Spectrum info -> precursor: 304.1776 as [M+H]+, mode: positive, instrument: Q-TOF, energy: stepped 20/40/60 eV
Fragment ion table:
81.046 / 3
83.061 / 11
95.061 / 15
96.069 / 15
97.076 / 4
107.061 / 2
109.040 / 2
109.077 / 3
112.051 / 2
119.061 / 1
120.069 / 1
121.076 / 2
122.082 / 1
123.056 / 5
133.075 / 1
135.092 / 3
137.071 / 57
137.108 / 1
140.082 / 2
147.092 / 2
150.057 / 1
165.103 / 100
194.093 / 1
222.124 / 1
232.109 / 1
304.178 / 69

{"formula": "C15H21N5O2", "smiles": "CCOc1cc(NC2CCCOC2c2nccn2C)ncn1"}
